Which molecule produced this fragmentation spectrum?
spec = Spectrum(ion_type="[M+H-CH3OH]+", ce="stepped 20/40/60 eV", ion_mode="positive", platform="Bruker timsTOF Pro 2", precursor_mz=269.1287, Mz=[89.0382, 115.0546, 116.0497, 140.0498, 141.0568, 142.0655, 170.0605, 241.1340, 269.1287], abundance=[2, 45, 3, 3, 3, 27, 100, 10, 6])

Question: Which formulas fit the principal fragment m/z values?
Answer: 241.1340 C15H17N2O+, 170.0605 C11H8NO+, 142.0655 C10H8N+, 141.0568 C10H7N+, 140.0498 C10H6N+
Question: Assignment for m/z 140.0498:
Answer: C10H6N+
Question: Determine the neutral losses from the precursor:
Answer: CO (carbon monoxide) to 241.1340
Question: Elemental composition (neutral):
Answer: C17H20N2O3
Question: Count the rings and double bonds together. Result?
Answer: 9
Question: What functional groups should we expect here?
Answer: ester, amide, methoxy, benzene ring, pyridine
Question: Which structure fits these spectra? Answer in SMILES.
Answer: COC(=O)C(C)(C)N(C)C(=O)c1cccc2ccc(C)nc12
Question: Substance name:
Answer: methyl 2-methyl-2-[N-methyl-1-(2-methylquinolin-8-yl)formamido]propanoate
